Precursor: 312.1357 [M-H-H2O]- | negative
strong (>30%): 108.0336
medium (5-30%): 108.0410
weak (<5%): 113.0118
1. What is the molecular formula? C17H21N3O4
2. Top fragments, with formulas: 108.0336 C5H4N2O-
3. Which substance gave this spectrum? 4-(3-tert-butyl-1-methyl-1H-pyrazole-5-amido)-2-methoxybenzoic acid
4. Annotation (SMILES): COc1cc(NC(=O)c2cc(C(C)(C)C)nn2C)ccc1C(=O)O
5. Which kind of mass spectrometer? Bruker timsTOF Pro 2
6. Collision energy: 60 eV
7. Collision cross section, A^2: 185.3
